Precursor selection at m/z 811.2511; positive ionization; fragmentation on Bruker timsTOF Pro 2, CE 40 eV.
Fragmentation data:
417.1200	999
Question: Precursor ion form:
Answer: [2M+Na]+
Question: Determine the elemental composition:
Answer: C20H18F4N2O2
